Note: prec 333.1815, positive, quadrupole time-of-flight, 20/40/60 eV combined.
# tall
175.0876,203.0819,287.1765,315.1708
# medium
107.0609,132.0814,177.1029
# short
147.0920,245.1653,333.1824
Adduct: [M+H]+
Precursor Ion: C18H25N2O4+
Fragments: 315.1708 C18H23N2O3+; 287.1765 C17H23N2O2+; 245.1653 C15H21N2O+; 203.0819 C11H11N2O2+; 177.1029 C10H13N2O+; 175.0876 C10H11N2O+; 132.0814 C9H10N+; 107.0609 C6H7N2+
Formula: C18H24N2O4
Groups: carboxylic acid; amide; lactam; benzene ring
Smiles: CCC(CC)(CC(=O)Nc1ccc(N2CCCC2=O)cc1)C(=O)O
Name: 2,2-diethyl-3-{[4-(2-oxopyrrolidin-1-yl)phenyl]carbamoyl}propanoic acid
